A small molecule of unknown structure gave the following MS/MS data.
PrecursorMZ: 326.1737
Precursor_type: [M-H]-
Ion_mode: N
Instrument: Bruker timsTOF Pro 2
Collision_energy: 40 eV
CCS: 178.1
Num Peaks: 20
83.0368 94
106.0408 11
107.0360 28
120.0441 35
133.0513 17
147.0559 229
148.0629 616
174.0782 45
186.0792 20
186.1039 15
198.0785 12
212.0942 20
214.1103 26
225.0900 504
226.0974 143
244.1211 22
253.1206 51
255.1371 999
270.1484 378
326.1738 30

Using [M-H]-, the arithmetic 326.1737 + 1.0073 gives 327.1810 Da for M.
There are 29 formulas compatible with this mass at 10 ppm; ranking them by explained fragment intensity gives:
C16H21N7O +0.7 ppm, 100%
C15H25N3O5 +4.8 ppm, 95%
C14H26N5O2P -4.4 ppm, 93%
C13H22FN7O2 -2.8 ppm, 92%
We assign C16H21N7O, which fits the MS/MS peaks best (+0.7 ppm; RDBE = 10).
Reading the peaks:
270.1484 C13H16N7-, loss of C3H4O
174.0782 C8H8N5-, loss of C8H12N2O
148.0629 C6H6N5-, loss of C10H14N2O
147.0559 C8H7N2O-, loss of C8H13N5
120.0441 C7H6NO-, loss of C9H14N6
Bond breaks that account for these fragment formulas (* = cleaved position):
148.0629 *Nc1cc(C)nc2ncnn12
147.0559 *c1nnc(CC2CCC(*)C2)o1
Confirmed: n1cnc2nc(C)cc(NC3CCC(Cc4nnc(CC)o4)C3)n12 (C16H21N7O).
